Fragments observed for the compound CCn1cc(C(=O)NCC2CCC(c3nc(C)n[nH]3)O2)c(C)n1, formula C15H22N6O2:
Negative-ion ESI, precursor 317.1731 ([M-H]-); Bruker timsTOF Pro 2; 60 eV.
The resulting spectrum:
strong (>30%): 122.0724
medium (5-30%): 95.0482 121.0649
weak (<5%): 82.0410 96.0569 106.0413 108.0567 109.0767 110.0368
Ion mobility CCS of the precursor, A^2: 186.7
